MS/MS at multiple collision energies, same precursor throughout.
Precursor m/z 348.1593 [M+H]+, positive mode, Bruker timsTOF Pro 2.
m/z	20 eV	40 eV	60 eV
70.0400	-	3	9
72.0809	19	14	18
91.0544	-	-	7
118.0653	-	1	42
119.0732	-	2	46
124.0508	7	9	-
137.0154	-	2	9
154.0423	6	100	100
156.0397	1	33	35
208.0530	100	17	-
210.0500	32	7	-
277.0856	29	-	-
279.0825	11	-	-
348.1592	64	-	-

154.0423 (C8H9ClN+) becomes the base peak at high energy, while 208.0530 (C11H11ClNO+) holds that role at low energy.
1. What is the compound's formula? C17H22ClN5O
2. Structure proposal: O=C(CCn1cncn1)NCC(c1ccccc1Cl)N1CCCC1
